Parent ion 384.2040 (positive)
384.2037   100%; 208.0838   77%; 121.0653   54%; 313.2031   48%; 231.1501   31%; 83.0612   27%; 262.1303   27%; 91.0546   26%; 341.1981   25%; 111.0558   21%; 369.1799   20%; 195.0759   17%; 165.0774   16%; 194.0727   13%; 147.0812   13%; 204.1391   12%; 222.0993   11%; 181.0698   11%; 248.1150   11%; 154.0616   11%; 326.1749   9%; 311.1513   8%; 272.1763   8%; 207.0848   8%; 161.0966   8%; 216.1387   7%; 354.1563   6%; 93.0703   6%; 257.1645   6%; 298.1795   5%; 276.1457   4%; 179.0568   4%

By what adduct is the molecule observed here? [M+H]+. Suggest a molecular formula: C20H25N5O3. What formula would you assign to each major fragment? 262.1303 C12H16N5O2+; 208.0838 C8H10N5O2+; 121.0653 C8H9O+. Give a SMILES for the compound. COc1ccccc1CC1CCN(c2nc3c(c(=O)[nH]c(=O)n3C)n2C)CC1. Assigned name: 8-{4-[(2-methoxyphenyl)methyl]piperidin-1-yl}-3,7-dimethyl-2,3,6,7-tetrahydro-1H-purine-2,6-dione. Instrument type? Bruker timsTOF Pro 2. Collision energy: 40 eV. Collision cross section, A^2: 197.3.
